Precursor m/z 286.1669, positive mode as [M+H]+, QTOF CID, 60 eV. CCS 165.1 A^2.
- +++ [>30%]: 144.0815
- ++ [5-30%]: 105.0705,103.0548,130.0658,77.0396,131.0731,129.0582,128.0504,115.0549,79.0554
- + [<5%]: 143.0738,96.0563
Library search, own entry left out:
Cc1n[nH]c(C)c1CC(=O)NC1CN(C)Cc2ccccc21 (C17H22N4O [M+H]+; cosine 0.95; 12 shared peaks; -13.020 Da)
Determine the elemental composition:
C15H19N5O
PRECURSOR_FORMULA:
C15H20N5O+
Proposed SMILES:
c1nnc(CCC(=O)NC2CN(C)Cc3ccccc32)[nH]1
